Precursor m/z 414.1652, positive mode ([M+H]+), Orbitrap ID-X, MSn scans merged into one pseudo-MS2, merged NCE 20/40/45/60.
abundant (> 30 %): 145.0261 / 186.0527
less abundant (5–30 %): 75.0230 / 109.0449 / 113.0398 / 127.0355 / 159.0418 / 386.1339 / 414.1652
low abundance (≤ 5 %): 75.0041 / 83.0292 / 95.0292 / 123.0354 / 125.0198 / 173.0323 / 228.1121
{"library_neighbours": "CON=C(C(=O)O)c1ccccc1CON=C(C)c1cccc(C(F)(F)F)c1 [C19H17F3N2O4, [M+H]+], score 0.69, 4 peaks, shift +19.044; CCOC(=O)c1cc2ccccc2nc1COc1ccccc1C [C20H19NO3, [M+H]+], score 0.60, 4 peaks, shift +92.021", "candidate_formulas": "C18H27ClF3NO4 (-0.4 ppm), C20H18F3N7 (+0.8 ppm), C22H24FN3O2S (+1.4 ppm), C15H32N3O4PS2 (+1.8 ppm), C12H22F3N9O2S (+2.4 ppm); 66 CHNOPSFCl formulas within 5 ppm", "formula": "C20H18F3N7", "fragments": "386.1339 C18H15F3N7+, 145.0261 C7H4F3+, 75.0230 C6H3+", "smiles": "Cn1ncc(-c2nn(C)c3ncnc(N4CCC4)c23)c1-c1ccc(C(F)(F)F)cc1"}
